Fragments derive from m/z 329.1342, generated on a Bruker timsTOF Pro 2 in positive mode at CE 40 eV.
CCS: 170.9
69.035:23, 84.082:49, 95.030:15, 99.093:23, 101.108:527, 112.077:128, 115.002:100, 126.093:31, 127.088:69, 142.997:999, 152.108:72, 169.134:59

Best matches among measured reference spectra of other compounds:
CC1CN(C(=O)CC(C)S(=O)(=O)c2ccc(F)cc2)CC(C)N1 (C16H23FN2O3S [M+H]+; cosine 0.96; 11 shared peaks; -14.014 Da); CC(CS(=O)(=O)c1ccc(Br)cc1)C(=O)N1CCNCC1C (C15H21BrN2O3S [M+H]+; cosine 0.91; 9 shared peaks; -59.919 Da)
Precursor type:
[M+H]+
Best-fit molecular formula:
C15H21FN2O3S
Structural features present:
amide; sulfone; secondary amine; benzene ring; piperazine; aryl fluoride
Annotated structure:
CC1CN(C(=O)CC(C)S(=O)(=O)c2ccc(F)cc2)CCN1
